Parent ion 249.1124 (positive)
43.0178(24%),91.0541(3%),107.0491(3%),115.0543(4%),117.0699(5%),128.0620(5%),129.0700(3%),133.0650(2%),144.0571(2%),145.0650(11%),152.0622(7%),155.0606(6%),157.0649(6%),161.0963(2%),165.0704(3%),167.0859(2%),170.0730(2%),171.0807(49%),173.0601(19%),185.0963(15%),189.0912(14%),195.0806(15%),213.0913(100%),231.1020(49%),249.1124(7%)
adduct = [M+H]+
formula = C14H16O4
smiles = C(CCC1Cc2cccc(O)c2C(=O)O1)C(C)=O
name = 3-(4-Oxopentyl)-8-hydroxy-3,4-dihydro-1H-2-benzopyran-1-one
main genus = Penicillium
instrument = Orbitrap ID-X
collision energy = NCE 15/20/60 merged
